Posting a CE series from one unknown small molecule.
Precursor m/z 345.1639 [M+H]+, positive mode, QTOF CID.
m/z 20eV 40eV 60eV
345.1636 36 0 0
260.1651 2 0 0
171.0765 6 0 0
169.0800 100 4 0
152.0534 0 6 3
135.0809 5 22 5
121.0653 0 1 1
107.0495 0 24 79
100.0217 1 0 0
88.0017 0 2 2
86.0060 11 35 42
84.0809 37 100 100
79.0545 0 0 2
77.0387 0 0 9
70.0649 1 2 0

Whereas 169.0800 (C8H13N2S+) is the most intense fragment under gentle conditions, 84.0809 (C5H10N+) prevails under harsh ones.
What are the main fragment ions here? 169.0800 C8H13N2S+; 135.0809 C9H11O+; 107.0495 C7H7O+; 86.0060 C3H4NS+; 84.0809 C5H10N+
What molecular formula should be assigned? C19H24N2O2S
Connectivity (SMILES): CCOc1ccc(CCC(=O)N2CCCCC2c2nccs2)cc1
